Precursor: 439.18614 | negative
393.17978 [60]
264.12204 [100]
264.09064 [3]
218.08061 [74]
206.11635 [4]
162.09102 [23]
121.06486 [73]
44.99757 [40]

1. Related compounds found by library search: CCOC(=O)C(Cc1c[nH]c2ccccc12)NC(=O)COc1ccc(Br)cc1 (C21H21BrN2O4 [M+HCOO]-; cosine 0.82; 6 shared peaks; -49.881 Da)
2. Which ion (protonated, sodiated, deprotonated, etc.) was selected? [M+HCOO]-
3. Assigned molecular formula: C23H26N2O4
4. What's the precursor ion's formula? C24H27N2O6-
5. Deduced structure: CCOC(=O)C(Cc1c[nH]c2ccccc12)NC(=O)COc1ccc(CC)cc1
6. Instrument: Orbitrap ID-X
7. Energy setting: NCE 20
